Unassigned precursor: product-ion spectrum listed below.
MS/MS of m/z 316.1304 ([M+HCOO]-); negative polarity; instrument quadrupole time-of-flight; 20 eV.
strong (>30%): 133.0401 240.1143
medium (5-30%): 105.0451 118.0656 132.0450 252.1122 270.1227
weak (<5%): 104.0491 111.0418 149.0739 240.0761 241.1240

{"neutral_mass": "271.1321", "precursor_ion": "C16H18N3O4-", "fragments": "270.1227 C15H16N3O2-, 252.1122 C15H14N3O-, 240.1143 C14H14N3O-, 133.0401 C7H5N2O-, 118.0656 C8H8N-", "neutral_losses": "CH2O2 (formic acid from the adduct) to 270.1227", "formula": "C15H17N3O2", "rdbe": "9", "groups": "alcohol, urea, benzene ring, pyridine", "smiles": "O=C(NCc1ccncc1)NC(CO)c1ccccc1"}
